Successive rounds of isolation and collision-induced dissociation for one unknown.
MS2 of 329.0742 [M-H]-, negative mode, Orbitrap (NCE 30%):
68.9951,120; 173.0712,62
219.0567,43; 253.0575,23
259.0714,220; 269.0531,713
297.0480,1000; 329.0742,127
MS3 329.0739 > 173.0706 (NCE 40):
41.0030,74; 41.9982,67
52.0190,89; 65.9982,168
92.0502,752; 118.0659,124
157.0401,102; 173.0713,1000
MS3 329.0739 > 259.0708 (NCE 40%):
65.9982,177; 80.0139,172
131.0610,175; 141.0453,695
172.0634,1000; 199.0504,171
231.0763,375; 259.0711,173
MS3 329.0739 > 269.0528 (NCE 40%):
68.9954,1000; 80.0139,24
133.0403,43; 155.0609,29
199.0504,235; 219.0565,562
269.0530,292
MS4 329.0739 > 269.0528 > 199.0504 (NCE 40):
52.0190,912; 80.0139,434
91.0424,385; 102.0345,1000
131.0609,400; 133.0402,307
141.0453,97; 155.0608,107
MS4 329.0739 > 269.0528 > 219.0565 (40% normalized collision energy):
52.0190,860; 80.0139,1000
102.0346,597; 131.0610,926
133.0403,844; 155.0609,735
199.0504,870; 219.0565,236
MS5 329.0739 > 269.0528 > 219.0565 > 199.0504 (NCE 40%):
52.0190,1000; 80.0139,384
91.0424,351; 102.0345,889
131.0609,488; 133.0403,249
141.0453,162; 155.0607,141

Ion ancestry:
C14H12F3N2O4- -(C3H2O2)-> C11H10F3N2O2-
C14H12F3N2O4- -(C2H4O2)-> C12H8F3N2O2- -(CHF3)-> C11H7N2O2-
C14H12F3N2O4- -(C2H4O2)-> C12H8F3N2O2- -(CF2)-> C11H8FN2O2- -(FH)-> C11H7N2O2-
formula: C14H13F3N2O4
smiles: FC(F)(F)C(O)(C(=O)OC)c1c(C)[nH]n(-c2ccccc2)c1=O
